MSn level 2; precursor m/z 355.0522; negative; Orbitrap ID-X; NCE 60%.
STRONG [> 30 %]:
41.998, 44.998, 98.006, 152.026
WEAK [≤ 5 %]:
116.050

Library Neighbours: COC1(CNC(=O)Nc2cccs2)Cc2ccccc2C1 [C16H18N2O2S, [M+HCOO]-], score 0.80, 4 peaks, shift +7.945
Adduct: [M+HCOO]-
Formula: C14H15ClN2O2S
Precursor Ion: C15H16ClN2O4S-
Rdbe: 8
Groups: methoxy; urea; benzene ring; thiophene; aryl chloride
Smiles: COC(CNC(=O)Nc1cccs1)c1ccccc1Cl
